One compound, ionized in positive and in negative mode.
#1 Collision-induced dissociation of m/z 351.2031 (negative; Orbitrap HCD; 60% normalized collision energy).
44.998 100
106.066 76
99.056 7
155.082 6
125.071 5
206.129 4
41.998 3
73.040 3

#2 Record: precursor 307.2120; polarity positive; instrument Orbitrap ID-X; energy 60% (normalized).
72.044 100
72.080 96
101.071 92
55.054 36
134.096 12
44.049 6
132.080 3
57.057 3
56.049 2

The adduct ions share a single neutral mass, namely 306.2049 from 351.2031 as [M+HCOO]-; 306.2047 from 307.2120 as [M+H]+.
- Molecular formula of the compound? C16H26N4O2
- Can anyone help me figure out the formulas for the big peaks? from the [M+HCOO]- precursor, 206.129 C11H16N3O-, 155.082 C7H11N2O2-, 125.071 C6H9N2O-, 106.066 C7H8N-, 99.056 C4H7N2O-
- Propose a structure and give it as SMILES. c1ccc(N(C)CCNC(=O)CNC(=O)C(N)C(C)C)cc1
